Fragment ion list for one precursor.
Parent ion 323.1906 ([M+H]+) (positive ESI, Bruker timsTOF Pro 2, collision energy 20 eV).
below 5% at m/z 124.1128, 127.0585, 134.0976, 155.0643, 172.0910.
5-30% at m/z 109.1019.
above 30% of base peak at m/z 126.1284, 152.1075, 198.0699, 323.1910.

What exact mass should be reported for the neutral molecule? 322.1827. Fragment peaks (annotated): 198.0699 C8H12N3OS+, 152.1075 C9H14NO+, 126.1284 C8H16N+. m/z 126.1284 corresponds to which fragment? C8H16N+. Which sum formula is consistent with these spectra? C16H26N4OS. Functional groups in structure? urea; pyrrolidine. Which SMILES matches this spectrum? C1(C2CCC2)CCCN1C(=O)NCc1nnc(C(C)(C)C)s1.
